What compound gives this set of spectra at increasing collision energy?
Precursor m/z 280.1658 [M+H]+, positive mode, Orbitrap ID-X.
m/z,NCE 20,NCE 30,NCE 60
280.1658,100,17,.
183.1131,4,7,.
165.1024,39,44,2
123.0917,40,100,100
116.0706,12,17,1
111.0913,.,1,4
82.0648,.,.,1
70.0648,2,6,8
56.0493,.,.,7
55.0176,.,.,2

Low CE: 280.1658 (C14H22N3O3+) most intense. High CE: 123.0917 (C7H11N2+) most intense.
formula: C14H21N3O3
smiles: c1(CCC(=O)N2CCCC2C(=O)O)c(C)nn(C)c1C
